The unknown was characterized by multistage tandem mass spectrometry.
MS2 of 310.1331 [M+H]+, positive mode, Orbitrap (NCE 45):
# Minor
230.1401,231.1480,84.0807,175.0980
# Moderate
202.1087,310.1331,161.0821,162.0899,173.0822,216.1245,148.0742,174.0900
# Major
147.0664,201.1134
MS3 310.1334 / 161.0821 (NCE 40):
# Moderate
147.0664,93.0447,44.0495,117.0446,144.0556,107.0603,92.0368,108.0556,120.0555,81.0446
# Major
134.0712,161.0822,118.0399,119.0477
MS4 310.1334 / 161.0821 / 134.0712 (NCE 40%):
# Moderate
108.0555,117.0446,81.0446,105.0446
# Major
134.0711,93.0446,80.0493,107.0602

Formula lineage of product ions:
C13H20N5O2S+, minus C5H11NO2S gives C8H9N4+, minus CHN gives C7H8N3+
1. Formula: C13H19N5O2S
2. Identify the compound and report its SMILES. CN(C1CCN(c2ncnc3[nH]ccc23)CC1)S(C)(=O)=O
